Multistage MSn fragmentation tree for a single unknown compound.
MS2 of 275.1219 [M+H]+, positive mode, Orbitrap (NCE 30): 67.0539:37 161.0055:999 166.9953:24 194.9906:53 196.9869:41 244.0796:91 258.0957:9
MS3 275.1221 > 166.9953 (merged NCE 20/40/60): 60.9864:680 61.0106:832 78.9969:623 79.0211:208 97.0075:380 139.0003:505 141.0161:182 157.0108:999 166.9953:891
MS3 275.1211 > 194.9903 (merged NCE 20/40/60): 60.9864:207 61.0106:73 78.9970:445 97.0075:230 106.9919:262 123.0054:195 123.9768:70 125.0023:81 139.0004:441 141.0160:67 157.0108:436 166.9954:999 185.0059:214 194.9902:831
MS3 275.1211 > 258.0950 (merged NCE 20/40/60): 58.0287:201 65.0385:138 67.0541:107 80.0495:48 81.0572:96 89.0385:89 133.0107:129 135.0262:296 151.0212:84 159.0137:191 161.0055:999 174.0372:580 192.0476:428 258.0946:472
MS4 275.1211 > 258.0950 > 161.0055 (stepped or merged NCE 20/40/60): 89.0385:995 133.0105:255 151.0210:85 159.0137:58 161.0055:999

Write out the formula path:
C15H19N2OS+ -(H3N)-> C15H16NOS+ -(C6H11N)-> C9H5OS+
FORMULA	C15H18N2OS
SMILES	CN(C(=O)c1cc2ccccc2s1)C(CN)C1CC1
